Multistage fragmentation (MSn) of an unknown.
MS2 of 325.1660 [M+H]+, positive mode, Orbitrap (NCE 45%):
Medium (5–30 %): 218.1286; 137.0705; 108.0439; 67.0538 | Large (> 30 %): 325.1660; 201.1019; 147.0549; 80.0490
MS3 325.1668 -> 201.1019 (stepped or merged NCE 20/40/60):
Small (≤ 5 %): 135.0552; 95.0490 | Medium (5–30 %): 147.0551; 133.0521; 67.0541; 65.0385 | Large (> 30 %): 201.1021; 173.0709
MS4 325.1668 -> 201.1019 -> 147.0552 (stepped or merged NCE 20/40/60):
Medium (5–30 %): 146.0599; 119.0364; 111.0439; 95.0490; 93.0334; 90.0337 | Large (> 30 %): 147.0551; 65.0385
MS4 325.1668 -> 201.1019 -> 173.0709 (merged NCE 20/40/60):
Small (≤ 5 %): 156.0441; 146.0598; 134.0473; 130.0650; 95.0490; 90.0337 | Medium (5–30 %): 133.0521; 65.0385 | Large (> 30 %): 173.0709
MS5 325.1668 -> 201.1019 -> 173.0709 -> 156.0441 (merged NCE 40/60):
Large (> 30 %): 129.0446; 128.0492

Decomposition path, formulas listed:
C18H21N4O2+ -(C6H8N2O)-> C12H13N2O+ -(C4H6)-> C8H7N2O+
C18H21N4O2+ -(C6H8N2O)-> C12H13N2O+ -(C2H4)-> C10H9N2O+ -(H3N)-> C10H6NO+
Suggest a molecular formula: C18H20N4O2
Please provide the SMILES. O=C(Cn1cccc1)NCC1CCCN1c1nc2ccccc2o1
